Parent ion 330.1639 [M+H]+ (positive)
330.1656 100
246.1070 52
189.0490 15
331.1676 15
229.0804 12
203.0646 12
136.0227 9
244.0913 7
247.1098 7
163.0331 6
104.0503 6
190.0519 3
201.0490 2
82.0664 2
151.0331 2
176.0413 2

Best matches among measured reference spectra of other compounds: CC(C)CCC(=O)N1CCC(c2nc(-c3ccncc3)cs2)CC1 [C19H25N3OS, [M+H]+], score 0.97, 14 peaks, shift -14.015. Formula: C18H23N3OS. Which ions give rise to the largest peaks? 246.1070 C13H16N3S+, 229.0804 C13H13N2S+, 203.0646 C11H11N2S+, 189.0490 C10H9N2S+, 136.0227 C7H6NS+. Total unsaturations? 9. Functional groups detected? amide; pyridine; piperidine; thiazole. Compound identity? 1-{4-[4-(pyridin-4-yl)-1,3-thiazol-2-yl]piperidin-1-yl}pentan-1-one. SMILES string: CCCCC(=O)N1CCC(c2nc(-c3ccncc3)cs2)CC1. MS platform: Bruker timsTOF Pro 2. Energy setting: 20/40/60 eV combined. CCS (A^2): 184.9.
